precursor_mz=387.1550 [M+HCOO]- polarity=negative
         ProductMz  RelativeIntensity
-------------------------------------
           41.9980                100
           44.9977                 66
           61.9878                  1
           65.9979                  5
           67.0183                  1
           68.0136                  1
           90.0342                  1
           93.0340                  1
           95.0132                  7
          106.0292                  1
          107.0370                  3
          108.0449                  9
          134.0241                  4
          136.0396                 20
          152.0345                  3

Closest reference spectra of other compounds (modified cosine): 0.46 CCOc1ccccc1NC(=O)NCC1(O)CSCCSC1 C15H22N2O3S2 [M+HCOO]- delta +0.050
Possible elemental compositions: C14H22F4N2O3 (+0.4 ppm), C13H31N2O2PS2 (+1.0 ppm), C12H19FN8O3 (+1.1 ppm), C11H26N4O6S (-1.5 ppm), C19H22N2O4 (-3.4 ppm); 27 CHNOPSFCl formulas within 5 ppm
Elemental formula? C19H22N2O4
Which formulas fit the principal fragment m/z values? 136.0396 C7H6NO2-, 44.9977 CHO2-, 41.9980 CNO-
What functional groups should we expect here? alcohol, urea, benzene ring
Compound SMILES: CC(O)(CCc1ccccc1)CNC(=O)Nc1ccc2c(c1)OCO2
Instrument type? Orbitrap ID-X
Energy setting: 60% (normalized)
